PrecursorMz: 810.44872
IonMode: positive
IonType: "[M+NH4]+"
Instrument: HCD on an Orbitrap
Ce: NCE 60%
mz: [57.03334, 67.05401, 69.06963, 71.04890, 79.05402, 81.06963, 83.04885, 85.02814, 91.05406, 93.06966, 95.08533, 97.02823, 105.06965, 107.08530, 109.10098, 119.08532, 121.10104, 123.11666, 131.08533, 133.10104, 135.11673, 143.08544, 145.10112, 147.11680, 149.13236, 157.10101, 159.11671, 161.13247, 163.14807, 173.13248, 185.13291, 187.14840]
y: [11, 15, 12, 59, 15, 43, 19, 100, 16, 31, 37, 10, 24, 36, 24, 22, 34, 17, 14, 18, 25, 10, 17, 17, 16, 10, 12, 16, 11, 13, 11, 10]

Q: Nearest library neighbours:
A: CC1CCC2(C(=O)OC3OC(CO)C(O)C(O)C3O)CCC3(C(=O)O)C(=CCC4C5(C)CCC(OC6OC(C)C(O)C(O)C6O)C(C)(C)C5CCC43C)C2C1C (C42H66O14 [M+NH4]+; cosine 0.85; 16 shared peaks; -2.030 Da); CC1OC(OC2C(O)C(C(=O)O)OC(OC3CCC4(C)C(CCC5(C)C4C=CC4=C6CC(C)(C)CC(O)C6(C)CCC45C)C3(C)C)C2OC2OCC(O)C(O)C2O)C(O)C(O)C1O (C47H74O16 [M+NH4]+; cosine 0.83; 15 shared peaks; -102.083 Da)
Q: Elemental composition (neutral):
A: C38H64O17
Q: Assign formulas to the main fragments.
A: 107.08530 C8H11+; 95.08533 C7H11+; 85.02814 C4H5O2+; 81.06963 C6H9+; 71.04890 C4H7O+
Q: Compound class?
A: Prenol lipids / Terpene glycosides
Q: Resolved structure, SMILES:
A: O(C1OC(CO)C(OC2OC(C)C(O)C(O)C2O)C(O)C1O)C1CCC2(C)C3CCC(C)(C(CO)OC4OC(CO)C(O)C(O)C4O)CC3=CCC2C1(C)C
